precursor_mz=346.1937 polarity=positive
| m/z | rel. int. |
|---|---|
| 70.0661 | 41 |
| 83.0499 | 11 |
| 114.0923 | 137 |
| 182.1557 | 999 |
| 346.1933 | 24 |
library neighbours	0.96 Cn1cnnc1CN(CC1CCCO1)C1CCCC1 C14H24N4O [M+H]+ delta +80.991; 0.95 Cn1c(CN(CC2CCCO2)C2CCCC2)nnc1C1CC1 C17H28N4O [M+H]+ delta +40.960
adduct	[M+H]+
neutral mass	345.1853
formula	C19H24FN3O2
smiles	Fc1ccccc1-c1noc(CN(CC2CCCO2)C2CCCC2)n1
instrument	Bruker timsTOF Pro 2
collision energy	20/40/60 eV combined
ccs	183.3
